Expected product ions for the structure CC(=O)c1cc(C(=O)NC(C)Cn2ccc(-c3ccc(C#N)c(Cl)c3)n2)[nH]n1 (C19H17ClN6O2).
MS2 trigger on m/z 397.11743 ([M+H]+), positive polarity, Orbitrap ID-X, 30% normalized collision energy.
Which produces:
Dominant	194.09245 [C9H12N3O2+]
Intermediate	136.05031 [C6H6N3O+]
Minor	58.06491 [C3H8N+] 155.04490 244.06408 [C13H11ClN3+]
